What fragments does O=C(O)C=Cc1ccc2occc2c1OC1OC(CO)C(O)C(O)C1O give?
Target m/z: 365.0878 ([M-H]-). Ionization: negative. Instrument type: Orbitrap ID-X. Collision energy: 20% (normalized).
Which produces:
#mz | RA (%)
59.013 | 11
71.013 | 7
89.024 | 10
101.024 | 9
113.024 | 4
119.035 | 6
159.045 | 25
203.034 | 100
365.085 | 2
